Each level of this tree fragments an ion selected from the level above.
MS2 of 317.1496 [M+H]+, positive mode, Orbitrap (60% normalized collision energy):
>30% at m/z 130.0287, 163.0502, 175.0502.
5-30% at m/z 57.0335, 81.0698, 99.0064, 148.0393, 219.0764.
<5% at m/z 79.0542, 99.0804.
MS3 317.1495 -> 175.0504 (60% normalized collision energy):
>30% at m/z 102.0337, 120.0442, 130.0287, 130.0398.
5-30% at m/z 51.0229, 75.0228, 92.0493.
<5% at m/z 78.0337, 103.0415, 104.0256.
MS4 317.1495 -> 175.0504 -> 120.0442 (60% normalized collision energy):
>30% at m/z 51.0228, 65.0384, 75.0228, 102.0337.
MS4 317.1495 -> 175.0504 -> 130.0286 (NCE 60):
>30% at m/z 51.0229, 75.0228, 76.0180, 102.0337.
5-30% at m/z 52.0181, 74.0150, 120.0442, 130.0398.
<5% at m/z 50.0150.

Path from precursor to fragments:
C17H21N2O4+ -(C8H14O2)-> C9H7N2O2+ -(C2HNO)-> C7H6NO+
C17H21N2O4+ -(C8H14O2)-> C9H7N2O2+ -(CH3NO)-> C8H4NO+
Q: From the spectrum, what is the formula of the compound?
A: C17H20N2O4
Q: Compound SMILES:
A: O=c1[nH]n(CC2COC3(CCCCC3)O2)c(=O)c2ccccc12
